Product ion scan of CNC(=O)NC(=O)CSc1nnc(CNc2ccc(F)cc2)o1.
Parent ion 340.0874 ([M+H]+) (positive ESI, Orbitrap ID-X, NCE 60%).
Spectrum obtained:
strong (>30%): 124.0553 [C7H7FN+]
medium (5-30%): 57.0444 [C2H5N2+] 101.0341 [C3H5N2O2+] 115.0498 [C4H7N2O2+]
weak (<5%): 73.0393 [C2H5N2O+] 97.0444 [C6H6F+] 132.0222 [C3H6N3OS+]
